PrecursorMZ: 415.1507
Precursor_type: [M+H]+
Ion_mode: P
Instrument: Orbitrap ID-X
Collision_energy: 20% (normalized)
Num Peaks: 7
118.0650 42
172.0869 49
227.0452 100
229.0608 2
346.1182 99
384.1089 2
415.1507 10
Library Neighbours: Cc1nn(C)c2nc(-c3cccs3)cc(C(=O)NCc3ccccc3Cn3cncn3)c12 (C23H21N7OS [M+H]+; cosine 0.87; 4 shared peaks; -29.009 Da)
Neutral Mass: 414.1440
Formula: C22H18N6O3
Fragments: 346.1182 C20H16N3O3+; 227.0452 C12H7N2O3+; 172.0869 C10H10N3+; 118.0650 C8H8N+
Groups: amide; benzene ring; pyridine; furan
Smiles: Cc1noc2nc(-c3ccco3)cc(C(=O)NCc3ccccc3Cn3cncn3)c12
